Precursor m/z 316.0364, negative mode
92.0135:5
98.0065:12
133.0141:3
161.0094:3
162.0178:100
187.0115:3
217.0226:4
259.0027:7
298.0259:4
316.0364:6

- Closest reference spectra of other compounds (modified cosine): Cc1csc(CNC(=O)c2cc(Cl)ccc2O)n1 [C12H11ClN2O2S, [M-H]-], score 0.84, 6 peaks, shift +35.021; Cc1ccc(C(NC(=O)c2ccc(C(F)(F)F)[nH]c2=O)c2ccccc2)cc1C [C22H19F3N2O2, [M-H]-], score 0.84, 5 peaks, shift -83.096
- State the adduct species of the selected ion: [M-H]-
- How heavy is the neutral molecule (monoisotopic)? 317.0446
- What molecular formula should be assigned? C12H10F3N3O2S
- Calculate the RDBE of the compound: 8
- Give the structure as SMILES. Cc1csc(CNC(=O)c2ccc(C(F)(F)F)[nH]c2=O)n1
- Instrument: Bruker timsTOF Pro 2
- CE: 40 eV
- CCS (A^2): 178.4
